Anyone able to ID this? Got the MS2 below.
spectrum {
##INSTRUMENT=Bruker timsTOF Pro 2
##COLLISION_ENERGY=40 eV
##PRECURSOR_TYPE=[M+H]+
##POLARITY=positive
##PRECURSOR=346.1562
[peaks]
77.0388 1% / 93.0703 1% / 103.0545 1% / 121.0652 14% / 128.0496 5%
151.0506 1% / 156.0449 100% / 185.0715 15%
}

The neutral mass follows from [M+H]+ as 346.1562 - 1.0073 = 345.1489 Da.
Of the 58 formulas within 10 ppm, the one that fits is C21H19N3O2 (+3.5 ppm, RDBE 14).
Main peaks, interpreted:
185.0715 C11H9N2O+, loss of C10H11NO
156.0449 C10H6NO+, loss of C11H14N2O
128.0496 C9H6N+, loss of C12H14N2O2
Identity: N-[2-oxo-2-(1,2,3,4-tetrahydroquinolin-1-yl)ethyl]quinoline-8-carboxamide, C21H19N3O2, structure O=C(CNC(=O)c1cccc2cccnc12)N1CCCc2ccccc21.
